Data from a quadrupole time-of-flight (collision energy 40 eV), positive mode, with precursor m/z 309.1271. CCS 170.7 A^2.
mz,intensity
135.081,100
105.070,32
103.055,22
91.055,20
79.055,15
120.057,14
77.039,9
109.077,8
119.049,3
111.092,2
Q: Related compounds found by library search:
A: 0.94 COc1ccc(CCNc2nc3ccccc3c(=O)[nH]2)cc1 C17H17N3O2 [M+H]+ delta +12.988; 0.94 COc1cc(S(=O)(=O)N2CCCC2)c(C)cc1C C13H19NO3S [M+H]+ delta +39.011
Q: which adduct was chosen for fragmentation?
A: [M+H]+
Q: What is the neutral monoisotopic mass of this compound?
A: 308.1195
Q: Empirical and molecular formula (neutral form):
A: C15H20N2O3S
Q: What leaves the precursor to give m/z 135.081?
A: C6H10N2O2S
Q: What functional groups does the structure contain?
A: methoxy; benzene ring; imidazole
Q: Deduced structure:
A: CCc1nc(C)cn1S(=O)(=O)c1cc(OC)c(C)cc1C
